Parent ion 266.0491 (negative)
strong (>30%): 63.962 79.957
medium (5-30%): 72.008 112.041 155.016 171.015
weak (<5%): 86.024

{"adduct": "[M-H]-", "candidate_formulas": "C15H10ClN3 (+0.2 ppm), C12H13NO4S (-0.6 ppm), C10H7F2N5O2 (-1.5 ppm), C16H5N5 (+7.0 ppm), C8H15ClN3O3P (+9.1 ppm); 27 CHNOPSFCl formulas within 10 ppm", "formula": "C12H13NO4S", "fragments": "155.016 C7H7O2S-, 112.041 C5H6NO2-, 86.024 C3H4NO2-, 79.957 O3S-, 72.008 C2H2NO2-, 63.962 O2S-", "rdbe": "7", "groups": "carboxylic acid, sulfonamide, benzene ring, alkyne", "smiles": "C#CCN(CC(=O)O)S(=O)(=O)Cc1ccccc1", "instrument": "Bruker timsTOF Pro 2", "collision_energy": "40 eV", "ccs": "157.6"}
